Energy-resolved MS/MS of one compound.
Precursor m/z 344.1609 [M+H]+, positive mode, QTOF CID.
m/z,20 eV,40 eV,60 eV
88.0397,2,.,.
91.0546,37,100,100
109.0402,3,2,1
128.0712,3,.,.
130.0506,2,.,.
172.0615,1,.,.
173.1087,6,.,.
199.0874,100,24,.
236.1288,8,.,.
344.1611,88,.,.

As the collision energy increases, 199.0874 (C12H11N2O+) gives way to 91.0546 (C7H7+) as the dominant ion.
What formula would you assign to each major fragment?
199.0874 C12H11N2O+; 91.0546 C7H7+
Q: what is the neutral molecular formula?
C18H21N3O4
Top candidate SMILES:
c1(C)c(C(=O)N2CCOC(CC(=O)O)C2)cnn1Cc1ccccc1
